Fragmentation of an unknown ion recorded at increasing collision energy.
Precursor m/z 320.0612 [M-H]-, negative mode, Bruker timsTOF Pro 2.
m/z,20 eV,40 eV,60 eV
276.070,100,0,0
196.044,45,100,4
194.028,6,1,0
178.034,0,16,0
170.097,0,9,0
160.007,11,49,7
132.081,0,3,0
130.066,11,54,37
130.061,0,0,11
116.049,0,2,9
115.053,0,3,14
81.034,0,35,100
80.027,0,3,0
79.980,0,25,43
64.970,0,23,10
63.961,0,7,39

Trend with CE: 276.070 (C14H14NO3S-) dominant early, 81.034 (C5H5O-) dominant late.
Question: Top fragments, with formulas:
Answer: 276.070 C14H14NO3S-; 196.044 C9H10NO2S-; 178.034 C9H8NOS-; 160.007 C5H6NO3S-; 130.066 C9H8N-; 81.034 C5H5O-; 79.980 H2NO2S-; 64.970 HO2S-
Question: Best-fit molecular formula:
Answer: C15H15NO5S
Question: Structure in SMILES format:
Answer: c1(C(=O)O)cc(S(=O)(=O)NC2CCc3ccccc32)c(C)o1
